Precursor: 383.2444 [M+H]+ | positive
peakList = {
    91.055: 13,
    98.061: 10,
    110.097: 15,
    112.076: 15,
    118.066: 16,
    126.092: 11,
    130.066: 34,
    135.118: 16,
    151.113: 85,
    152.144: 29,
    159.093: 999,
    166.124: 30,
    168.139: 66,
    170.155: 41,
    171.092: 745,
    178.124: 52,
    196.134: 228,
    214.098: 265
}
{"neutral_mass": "382.2369", "formula": "C22H30N4O2", "precursor_ion": "C22H31N4O2+", "fragments": "214.098 C12H12N3O+; 171.092 C11H11N2+; 159.093 C10H11N2+", "smiles": "n1(-c2ccccc2)cc(CNC(=O)N2CCCC(C3CCCCO3)C2)c(C)n1", "instrument": "Bruker timsTOF Pro 2", "collision_energy": "40 eV", "ccs": "192.1"}
